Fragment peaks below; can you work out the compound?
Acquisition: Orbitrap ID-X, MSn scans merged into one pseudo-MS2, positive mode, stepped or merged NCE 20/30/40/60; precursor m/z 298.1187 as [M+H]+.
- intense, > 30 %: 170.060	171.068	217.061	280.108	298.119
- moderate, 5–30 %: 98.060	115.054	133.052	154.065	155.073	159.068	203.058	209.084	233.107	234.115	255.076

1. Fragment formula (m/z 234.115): C16H14N2+
2. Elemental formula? C16H15N3O3
3. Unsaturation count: 11
4. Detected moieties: ketone; nitro; benzene ring; pyridine
5. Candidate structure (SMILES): CN(C)C=CC(=O)c1ccnc(-c2ccc([N+](=O)[O-])cc2)c1
